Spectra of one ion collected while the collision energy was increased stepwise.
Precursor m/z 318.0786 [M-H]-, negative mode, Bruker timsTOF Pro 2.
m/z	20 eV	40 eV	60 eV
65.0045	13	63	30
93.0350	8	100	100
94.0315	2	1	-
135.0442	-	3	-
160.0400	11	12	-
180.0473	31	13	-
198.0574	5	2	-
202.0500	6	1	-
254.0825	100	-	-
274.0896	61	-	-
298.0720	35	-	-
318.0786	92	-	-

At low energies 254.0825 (C15H12NO3-) dominates the spectrum; 93.0350 (C6H5O-) does so at high energies.
1. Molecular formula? C16H14FNO5
2. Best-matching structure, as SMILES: O=C(c1ccc(Oc2ccccc2)o1)N1CCC(F)(C(=O)O)C1
